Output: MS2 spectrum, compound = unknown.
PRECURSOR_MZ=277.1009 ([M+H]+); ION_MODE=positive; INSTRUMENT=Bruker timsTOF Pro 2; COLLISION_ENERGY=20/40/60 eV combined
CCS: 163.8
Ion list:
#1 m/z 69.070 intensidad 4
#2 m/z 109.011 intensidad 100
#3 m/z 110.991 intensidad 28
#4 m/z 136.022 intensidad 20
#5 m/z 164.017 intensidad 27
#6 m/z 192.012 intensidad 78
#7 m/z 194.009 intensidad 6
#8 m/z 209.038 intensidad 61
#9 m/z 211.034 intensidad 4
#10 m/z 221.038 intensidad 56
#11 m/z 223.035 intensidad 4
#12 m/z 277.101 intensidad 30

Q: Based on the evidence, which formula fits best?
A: C14H16N2O2S
Q: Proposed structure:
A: CC1(C)CCN1C(=O)Cc1coc(-c2cccs2)n1
Q: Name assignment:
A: 1-(2,2-dimethylazetidin-1-yl)-2-[2-(thiophen-2-yl)-1,3-oxazol-4-yl]ethan-1-one
